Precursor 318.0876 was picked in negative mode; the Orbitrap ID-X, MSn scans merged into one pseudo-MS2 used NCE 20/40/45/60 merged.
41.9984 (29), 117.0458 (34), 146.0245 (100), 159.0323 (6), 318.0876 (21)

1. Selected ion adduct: [M-H]-
2. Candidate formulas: C18H13N3O3 (-2.6 ppm), C8H14ClF4N7 (+4.2 ppm), C11H18N3O6P (+4.9 ppm); 32 CHNOPSFCl formulas within 5 ppm
3. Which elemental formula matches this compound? C18H13N3O3
4. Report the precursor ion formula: C18H12N3O3-
5. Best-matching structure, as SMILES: CC(C(=O)Nc1ccccc1C#N)N1C(=O)c2ccccc2C1=O
